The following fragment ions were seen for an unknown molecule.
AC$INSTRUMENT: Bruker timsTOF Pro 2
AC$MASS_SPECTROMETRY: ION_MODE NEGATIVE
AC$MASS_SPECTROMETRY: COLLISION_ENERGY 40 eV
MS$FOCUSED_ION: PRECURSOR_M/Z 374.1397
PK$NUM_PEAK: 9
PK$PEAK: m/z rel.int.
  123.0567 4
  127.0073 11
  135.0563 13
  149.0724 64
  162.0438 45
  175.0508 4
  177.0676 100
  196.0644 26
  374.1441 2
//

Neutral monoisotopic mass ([M-H]-): 374.1397 + 1.0073 = 375.1470 Da
Accurate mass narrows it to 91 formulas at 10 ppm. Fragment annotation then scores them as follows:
C13H19F2N7O4 +0.8 ppm, 100%
C15H25N3O6S +1.5 ppm, 100%
C16H21N7O2S -2.0 ppm, 100%
C18H22ClN5O2 +2.1 ppm, 100%
C13H23Cl2N9 +4.3 ppm, 100%
Equally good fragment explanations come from C18H22ClN5O2 and C13H23Cl2N9. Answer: C18H22ClN5O2, with +2.1 ppm error and RDBE 10.
Main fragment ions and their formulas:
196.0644 C9H11ClN3-, loss of C9H10N2O2
177.0676 C9H9N2O2-, loss of C9H12ClN3
175.0508 C9H7N2O2-, loss of C9H14ClN3
149.0724 C8H9N2O-, loss of C10H12ClN3O
135.0563 C7H7N2O-, loss of C11H14ClN3O
127.0073 C5H4ClN2-, loss of C13H17N3O2
123.0567 C6H7N2O-, loss of C12H14ClN3O
Fragment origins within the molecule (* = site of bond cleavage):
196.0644 *N1CCN(c2ncccc2Cl)CC1
177.0676 *C(=O)CCc1c(C)nc(C)[nH]c1=O
149.0724 *CCc1c(C)nc(C)[nH]c1=O
135.0563 *Cc1c(C)nc(C)[nH]c1=O
The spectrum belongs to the C18H22ClN5O2 compound N1(C(=O)CCc2c(C)nc(C)[nH]c2=O)CCN(c2ncccc2Cl)CC1.
